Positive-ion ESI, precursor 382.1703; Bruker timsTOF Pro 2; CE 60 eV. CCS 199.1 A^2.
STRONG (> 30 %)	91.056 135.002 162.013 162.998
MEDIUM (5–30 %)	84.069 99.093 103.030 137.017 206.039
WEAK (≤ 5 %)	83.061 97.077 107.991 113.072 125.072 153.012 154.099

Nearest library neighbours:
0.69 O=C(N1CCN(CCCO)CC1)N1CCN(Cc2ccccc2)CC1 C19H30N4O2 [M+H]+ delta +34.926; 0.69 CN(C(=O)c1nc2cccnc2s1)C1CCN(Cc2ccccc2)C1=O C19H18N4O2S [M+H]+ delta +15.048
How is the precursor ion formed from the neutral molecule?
[M+H]+
Formula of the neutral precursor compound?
C20H23N5OS
Any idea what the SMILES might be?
c1cccc(CN2CCN(CCNC(=O)c3nc4cccnc4s3)CC2)c1
